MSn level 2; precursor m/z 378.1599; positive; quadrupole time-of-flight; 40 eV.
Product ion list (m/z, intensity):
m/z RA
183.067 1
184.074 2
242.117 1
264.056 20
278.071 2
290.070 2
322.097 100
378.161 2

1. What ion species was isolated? [M+H]+
2. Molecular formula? C17H23N5O3S
3. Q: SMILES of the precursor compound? COCCn1c(-c2cnn(C(C)(C)C)c2)nc2cc(S(N)(=O)=O)ccc21
